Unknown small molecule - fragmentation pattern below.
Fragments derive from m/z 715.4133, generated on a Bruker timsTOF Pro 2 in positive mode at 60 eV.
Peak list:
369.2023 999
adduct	[2M+Na]+
neutral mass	346.2117
precursor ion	C34H52N12NaO4+
formula	C17H26N6O2
rdbe	8
groups	amide
smiles	CC(=O)N(C)CCc1noc(C2CCc3nnn(CC(C)C)c3C2)n1
